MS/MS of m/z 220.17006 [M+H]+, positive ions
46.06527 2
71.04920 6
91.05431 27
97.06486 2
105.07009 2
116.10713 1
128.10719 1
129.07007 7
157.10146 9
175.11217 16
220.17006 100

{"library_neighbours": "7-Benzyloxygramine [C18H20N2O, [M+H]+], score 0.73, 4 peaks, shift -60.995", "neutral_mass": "219.1623", "candidate_formulas": "C14H21NO (+2.1 ppm), C11H22FNO2 (-3.1 ppm)", "formula": "C14H21NO", "fragments": "175.11217 C12H15O+; 157.10146 C12H13+; 91.05431 C7H7+", "neutral_losses": "C2H7N (dimethylamine or ethylamine) to 175.11217", "smiles": "CCNC(Cc1ccccc1)C1CCCO1", "name": "Zylofuramine", "instrument": "Orbitrap ID-X", "collision_energy": "NCE 20"}
